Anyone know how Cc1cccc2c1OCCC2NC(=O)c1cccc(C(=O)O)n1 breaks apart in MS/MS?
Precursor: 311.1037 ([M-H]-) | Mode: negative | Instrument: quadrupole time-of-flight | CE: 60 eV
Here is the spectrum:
minor (0-5%):
90.0343 / 131.0382
moderate (5-30%):
106.0421 / 134.0606
major (30-100%):
78.0359 / 107.0508 / 132.0454
